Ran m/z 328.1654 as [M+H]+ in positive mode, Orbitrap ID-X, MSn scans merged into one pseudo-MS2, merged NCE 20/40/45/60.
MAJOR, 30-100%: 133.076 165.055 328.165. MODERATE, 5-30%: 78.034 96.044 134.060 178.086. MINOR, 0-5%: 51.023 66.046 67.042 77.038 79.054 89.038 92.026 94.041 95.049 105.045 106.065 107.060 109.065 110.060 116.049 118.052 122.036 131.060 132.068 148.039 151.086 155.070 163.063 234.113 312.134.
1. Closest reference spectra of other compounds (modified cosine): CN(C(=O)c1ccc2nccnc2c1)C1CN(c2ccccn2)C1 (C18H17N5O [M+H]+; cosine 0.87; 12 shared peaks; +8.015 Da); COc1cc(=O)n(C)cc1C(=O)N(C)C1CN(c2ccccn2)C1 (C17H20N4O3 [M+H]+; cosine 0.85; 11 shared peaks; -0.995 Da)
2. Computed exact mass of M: 327.1583
3. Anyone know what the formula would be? C18H21N3O3
4. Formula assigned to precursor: C18H22N3O3+
5. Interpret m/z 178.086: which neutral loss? C8H10N2O
6. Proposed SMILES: COc1ccc(C(=O)N(C)C2CN(c3ccccn3)C2)cc1OC
